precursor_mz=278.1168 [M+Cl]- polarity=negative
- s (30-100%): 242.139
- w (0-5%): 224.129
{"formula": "C12H21NO4", "fragments": "242.139 C12H20NO4-", "neutral_losses": "ClH (hydrogen chloride) to 242.139", "groups": "carboxylic acid; amide; ketone", "smiles": "CC(=O)NC(C)C(=O)CCCCC(C)C(=O)O", "instrument": "Orbitrap ID-X", "collision_energy": "20% (normalized)"}
